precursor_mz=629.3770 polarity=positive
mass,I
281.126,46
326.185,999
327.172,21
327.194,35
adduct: [2M+Na]+
formula: C17H25N3O2
precursor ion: C34H50N6NaO4+
smiles: CCNC(=O)NC1(C(=O)NC(C)c2ccccc2)CCCC1
instrument: Bruker timsTOF Pro 2
collision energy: 40 eV
ccs: 246.5
